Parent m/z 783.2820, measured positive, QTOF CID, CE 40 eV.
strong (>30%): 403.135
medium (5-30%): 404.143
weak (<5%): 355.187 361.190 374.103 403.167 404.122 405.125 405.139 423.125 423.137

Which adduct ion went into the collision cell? [2M+Na]+. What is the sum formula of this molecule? C18H22F2N4OS.
